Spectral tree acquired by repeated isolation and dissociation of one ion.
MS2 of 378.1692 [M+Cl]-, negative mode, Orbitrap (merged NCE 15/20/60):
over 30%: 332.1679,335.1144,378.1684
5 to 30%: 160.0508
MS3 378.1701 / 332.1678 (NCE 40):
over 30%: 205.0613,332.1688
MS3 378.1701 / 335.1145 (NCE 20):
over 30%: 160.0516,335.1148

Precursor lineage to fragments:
C18H25ClN5O2-, minus C3H7 gives C15H18ClN5O2-
{"formula": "C18H25N5O2", "smiles": "Cc1nc(-c2cccc(NC(=O)NCCC3CCN(C)CC3)c2)no1"}
